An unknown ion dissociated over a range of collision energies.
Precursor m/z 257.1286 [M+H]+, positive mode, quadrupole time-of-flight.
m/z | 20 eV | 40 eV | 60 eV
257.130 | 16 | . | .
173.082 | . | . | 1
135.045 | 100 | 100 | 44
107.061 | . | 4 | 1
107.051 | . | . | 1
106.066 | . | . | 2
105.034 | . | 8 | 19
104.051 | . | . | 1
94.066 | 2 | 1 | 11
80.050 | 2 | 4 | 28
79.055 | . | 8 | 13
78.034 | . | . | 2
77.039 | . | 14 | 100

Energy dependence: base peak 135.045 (C8H7O2+) at low CE -> 77.039 (C6H5+) at high CE.
- Major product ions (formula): 135.045 C8H7O2+, 105.034 C7H5O+, 94.066 C6H8N+, 80.050 C5H6N+, 79.055 C6H7+, 77.039 C6H5+
- Anyone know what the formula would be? C15H16N2O2
- Please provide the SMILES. c1cnccc1C(C)NCc1ccc2c(c1)OCO2
